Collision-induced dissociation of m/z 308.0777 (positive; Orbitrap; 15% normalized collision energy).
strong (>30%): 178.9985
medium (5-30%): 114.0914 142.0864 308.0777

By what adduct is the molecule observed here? [M+H]+
Which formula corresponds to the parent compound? C15H17NO2S2
Proposed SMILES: O=C(NCc1cc(-c2ccsc2)cs1)C1CCOCC1
